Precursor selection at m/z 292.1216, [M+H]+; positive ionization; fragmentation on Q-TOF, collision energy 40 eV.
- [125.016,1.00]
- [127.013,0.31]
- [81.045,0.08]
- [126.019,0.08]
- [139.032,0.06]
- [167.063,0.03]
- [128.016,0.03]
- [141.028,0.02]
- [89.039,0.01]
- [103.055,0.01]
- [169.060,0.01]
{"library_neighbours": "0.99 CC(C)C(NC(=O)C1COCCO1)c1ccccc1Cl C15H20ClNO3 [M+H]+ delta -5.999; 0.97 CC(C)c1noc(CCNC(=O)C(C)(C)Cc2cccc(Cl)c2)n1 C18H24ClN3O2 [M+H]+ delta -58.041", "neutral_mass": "291.1138", "candidate_formulas": "C15H18ClN3O (+1.7 ppm), C13H22FNOS2 (+5.6 ppm), C9H20ClF2N3O3 (-6.2 ppm), C10H15F6N3 (-9.3 ppm), C16H21NS2 (+9.6 ppm); 30 CHNOPSFCl formulas within 10 ppm", "formula": "C15H18ClN3O", "fragments": "125.016 C7H6Cl+, 81.045 C4H5N2+", "diagnostic_ions": "125.016 = chlorobenzyl", "rdbe": "8", "smiles": "CC(C)(Cc1cccc(Cl)c1)C(=O)NCc1cc[nH]n1", "name": "3-(3-chlorophenyl)-2,2-dimethyl-N-[(1H-pyrazol-3-yl)methyl]propanamide"}
